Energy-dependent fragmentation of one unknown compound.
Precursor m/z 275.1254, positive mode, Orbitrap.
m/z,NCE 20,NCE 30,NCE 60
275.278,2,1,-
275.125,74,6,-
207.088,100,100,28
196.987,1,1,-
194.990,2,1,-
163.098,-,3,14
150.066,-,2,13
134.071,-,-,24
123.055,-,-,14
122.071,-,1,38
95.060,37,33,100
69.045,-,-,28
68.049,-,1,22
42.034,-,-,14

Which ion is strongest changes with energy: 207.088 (C9H11N4O2+) at the low end, 95.060 (C5H7N2+) at the high end.
- Which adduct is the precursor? [M+H]+
- Top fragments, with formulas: 207.088 C9H11N4O2+, 163.098 C8H11N4+, 95.060 C5H7N2+, 69.045 C3H5N2+
- What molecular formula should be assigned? C12H14N6O2
- What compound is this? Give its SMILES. c1ccn(CCn2cnc3c2c(=O)n(C)c(=O)n3C)n1
